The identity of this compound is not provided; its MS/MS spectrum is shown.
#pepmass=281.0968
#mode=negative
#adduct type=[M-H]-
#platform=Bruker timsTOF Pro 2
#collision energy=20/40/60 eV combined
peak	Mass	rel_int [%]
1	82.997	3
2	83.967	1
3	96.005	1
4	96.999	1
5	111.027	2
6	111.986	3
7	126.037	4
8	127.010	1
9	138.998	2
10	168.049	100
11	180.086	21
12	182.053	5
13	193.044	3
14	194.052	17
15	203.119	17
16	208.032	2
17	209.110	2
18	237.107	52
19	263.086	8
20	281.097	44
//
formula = C13H18N2O3S
smiles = CC(C)c1nc(C(=O)N(CC(=O)O)CC2CC2)cs1
name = 2-[N-(cyclopropylmethyl)-1-[2-(propan-2-yl)-1,3-thiazol-4-yl]formamido]acetic acid
